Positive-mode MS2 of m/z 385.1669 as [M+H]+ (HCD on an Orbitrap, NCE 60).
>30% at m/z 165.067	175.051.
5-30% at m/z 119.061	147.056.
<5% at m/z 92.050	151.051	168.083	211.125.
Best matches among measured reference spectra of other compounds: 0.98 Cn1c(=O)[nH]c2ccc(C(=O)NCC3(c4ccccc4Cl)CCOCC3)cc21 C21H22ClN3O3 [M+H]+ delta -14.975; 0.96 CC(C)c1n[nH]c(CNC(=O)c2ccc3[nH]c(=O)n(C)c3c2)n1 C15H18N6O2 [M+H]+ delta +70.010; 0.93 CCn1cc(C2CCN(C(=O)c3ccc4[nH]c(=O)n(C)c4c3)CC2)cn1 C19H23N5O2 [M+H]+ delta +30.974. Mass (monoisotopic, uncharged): 384.1598. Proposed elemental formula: C20H21FN4O3. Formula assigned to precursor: C20H22FN4O3+. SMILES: COc1cc(F)ccc1N1CCN(C(=O)c2ccc3[nH]c(=O)n(C)c3c2)CC1. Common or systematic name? 6-[4-(4-fluoro-2-methoxyphenyl)piperazine-1-carbonyl]-1-methyl-2,3-dihydro-1H-1,3-benzodiazol-2-one.
